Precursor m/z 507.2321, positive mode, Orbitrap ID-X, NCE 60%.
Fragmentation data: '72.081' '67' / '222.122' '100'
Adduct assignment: [M+Na]+. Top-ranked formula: C24H32N6O5. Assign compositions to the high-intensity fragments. 72.081 C4H10N+. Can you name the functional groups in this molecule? lactam; benzene ring; indole. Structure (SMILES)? C1(=O)NC(C)C(=O)NC(C(C)C)C(=O)NCC(=O)NC(C)C(=O)NC1Cc1c[nH]c2ccccc12.
